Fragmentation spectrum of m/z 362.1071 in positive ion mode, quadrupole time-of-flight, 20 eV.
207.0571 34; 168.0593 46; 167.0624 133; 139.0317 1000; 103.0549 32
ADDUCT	[M+H]+
CANDIDATE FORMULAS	C18H17ClFN3O2 (+1.4 ppm), C14H10F3N9 (-3.6 ppm), C10H14F2N9O2P (+6.1 ppm), C13H15ClF3N7 (-8.7 ppm), C12H16FN5O7 (-9.8 ppm); 97 CHNOPSFCl formulas within 10 ppm
FORMULA	C18H17ClFN3O2
SMILES	CC(NCc1nc(COc2ccc(F)cc2)no1)c1ccccc1Cl
